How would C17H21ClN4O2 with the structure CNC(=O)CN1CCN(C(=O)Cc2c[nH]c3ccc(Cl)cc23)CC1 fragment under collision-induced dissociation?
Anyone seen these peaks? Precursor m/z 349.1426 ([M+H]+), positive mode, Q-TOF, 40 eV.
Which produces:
SMALL | 290.106 [C15H17ClN3O+] 247.064 [C13H12ClN2O+] 128.050 [C9H6N+] 261.079 [C14H14ClN2O+] 235.065 [C12H12ClN2O+]
MEDIUM | 158.129 [C7H16N3O+]
LARGE | 164.027 [C9H7ClN+] 99.092 [C5H11N2+]
Ion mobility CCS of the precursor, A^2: 179.6
